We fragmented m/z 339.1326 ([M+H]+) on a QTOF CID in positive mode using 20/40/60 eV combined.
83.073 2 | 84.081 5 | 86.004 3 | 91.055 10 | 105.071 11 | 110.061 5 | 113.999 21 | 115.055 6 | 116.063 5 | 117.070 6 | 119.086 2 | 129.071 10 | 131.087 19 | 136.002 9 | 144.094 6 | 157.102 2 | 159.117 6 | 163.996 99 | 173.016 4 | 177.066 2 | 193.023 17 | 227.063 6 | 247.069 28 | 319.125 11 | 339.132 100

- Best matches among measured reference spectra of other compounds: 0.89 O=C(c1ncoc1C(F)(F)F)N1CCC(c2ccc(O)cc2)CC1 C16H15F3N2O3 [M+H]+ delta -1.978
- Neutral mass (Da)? 338.1242
- Suggest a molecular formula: C17H17F3N2O2
- Key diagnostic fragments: 84.081 = tetrahydropyridinium (piperidine type)
- Annotation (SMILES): Cc1ccccc1C1CCN(C(=O)c2ncoc2C(F)(F)F)CC1
